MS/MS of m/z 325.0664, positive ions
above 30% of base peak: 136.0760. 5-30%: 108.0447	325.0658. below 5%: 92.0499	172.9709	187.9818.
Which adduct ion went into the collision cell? [M+H]+
Write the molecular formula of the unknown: C13H17BrN4O
Structure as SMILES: CCOc1ncccc1CNCc1nn(C)cc1Br
Which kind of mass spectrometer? Bruker timsTOF Pro 2
Collision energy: 20 eV
Collision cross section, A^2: 166.2
